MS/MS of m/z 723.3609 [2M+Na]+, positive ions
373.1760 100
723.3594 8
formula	C19H22N6O
instrument	Bruker timsTOF Pro 2
collision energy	20 eV
ccs	272.6
